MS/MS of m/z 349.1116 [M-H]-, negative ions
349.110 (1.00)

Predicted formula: C18H22O5S
Assigned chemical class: Lipids and lipid-like molecules > Steroids and steroid derivatives > Sulfated steroids
Detected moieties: ketone; sulfate ester; benzene ring; steroid-type tetracycle
Any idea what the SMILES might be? C1CC2C3CCc4cc(OS(=O)(=O)O)ccc4C3CCC2(C)C1=O
Molecule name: Estrone sulfate
Which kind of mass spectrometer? Orbitrap ID-X
Collision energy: NCE 20
